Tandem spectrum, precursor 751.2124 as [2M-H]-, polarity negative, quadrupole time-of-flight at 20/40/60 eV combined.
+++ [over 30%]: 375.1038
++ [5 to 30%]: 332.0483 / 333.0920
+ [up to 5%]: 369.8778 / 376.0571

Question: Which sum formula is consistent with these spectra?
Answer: C18H20N2O5S
